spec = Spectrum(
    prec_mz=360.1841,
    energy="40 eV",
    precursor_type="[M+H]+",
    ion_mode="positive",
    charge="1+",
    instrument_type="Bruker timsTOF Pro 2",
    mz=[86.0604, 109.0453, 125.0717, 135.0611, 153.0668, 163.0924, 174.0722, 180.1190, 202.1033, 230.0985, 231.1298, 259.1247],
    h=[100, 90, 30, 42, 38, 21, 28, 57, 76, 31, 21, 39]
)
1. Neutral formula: C18H22FN5O2
2. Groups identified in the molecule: amide; benzene ring; pyrrolidine; aryl fluoride
3. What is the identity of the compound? 2-(4-{2-[(4-fluorophenyl)methyl]pyrrolidine-1-carbonyl}-1H-1,2,3-triazol-1-yl)-N,N-dimethylacetamide
4. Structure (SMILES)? c1(CC2CCCN2C(=O)c2cn(CC(=O)N(C)C)nn2)ccc(F)cc1
